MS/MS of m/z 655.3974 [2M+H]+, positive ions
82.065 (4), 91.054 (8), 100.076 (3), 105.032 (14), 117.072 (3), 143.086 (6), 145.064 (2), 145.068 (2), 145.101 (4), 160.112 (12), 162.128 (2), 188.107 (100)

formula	C19H25N3O2
fragments	188.107 C12H14NO+, 160.112 C11H14N+, 143.086 C11H11+, 105.032 C7H5O+, 91.054 C7H7+
diagnostic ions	91.054 = benzyl/tropylium
smiles	Cc1noc(C(C)C)c1NC(=O)N1CCCCC1c1ccccc1
name	N-[3-methyl-5-(propan-2-yl)-1,2-oxazol-4-yl]-2-phenylpiperidine-1-carboxamide
instrument	Bruker timsTOF Pro 2
collision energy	60 eV
ccs	252.4
